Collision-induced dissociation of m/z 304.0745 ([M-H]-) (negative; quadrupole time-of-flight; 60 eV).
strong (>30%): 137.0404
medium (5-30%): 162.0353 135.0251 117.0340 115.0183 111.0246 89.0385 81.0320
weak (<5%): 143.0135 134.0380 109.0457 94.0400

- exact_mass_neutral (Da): 305.0812
- Which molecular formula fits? C14H12FN3O4
- Annotate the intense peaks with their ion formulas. 137.0404 C8H6FO-; 135.0251 C8H4FO-; 111.0246 C6H4FO-
- Which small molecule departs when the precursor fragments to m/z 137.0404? C6H5N3O3
- Number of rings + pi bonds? 10
- SMILES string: O=C(O)Cn1ccc(NC(=O)C2Cc3cc(F)ccc3O2)n1
